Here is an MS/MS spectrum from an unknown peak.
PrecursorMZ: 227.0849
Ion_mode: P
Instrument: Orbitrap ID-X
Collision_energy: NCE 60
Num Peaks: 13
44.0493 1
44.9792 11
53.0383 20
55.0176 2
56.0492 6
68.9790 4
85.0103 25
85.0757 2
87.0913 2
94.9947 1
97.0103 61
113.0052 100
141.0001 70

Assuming [M+H]+, what neutral mass results? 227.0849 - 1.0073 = 226.0776 Da.
Mass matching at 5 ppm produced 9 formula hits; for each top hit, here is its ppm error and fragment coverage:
C10H14N2O2S +0.1 ppm, 100%
C8H8F2N6 -1.0 ppm, 10%
C5H15ClN6S +3.9 ppm, 45%
C7H12F2N2O4 +4.9 ppm, 11%
C7H15FN2O3S -4.9 ppm, 23%
Best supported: C10H14N2O2S, mass error +0.1 ppm, RDBE 5.
The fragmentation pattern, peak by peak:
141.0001 C6H5O2S+, loss of C4H10N2
113.0052 C5H5OS+, loss of C5H10N2O
97.0103 C5H5S+, loss of C5H10N2O2
85.0103 C4H5S+, loss of C6H10N2O2
56.0492 C3H6N+, loss of C7H9NO2S
53.0383 C4H5+, loss of C6H10N2O2S
The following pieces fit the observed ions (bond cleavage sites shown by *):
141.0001 *Cc1ccc(C(=O)O)s1
113.0052 *C(=O)c1ccc(*)s1
97.0103 *Cc1ccc(*)s1
85.0103 *c1ccc(*)s1
Result: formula C10H14N2O2S, SMILES O=C(O)c1ccc(CN2CCNCC2)s1
